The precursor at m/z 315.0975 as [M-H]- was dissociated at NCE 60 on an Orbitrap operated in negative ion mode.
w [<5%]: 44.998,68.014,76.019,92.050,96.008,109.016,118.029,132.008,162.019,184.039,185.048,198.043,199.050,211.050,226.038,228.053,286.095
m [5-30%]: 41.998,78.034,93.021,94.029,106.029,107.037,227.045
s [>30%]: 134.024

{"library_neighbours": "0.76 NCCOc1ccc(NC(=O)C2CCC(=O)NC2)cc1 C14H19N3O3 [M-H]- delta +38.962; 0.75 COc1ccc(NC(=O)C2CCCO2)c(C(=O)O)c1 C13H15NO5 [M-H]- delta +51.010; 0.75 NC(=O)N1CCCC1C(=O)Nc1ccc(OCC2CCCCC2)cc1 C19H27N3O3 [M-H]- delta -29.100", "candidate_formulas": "C19H21ClS (-1.5 ppm), C10H21ClN2O7 (+3.3 ppm), C16H16N2O5 (-3.6 ppm), C12H12F4N6 (-3.7 ppm), C9H21N2O8P (+3.9 ppm); 28 CHNOPSFCl formulas within 5 ppm", "formula": "C16H16N2O5", "diagnostic_ions": "41.998 = cyanate", "smiles": "COCCOc1cc(C(=O)Nc2ccc3c(c2)OCO3)ccn1"}
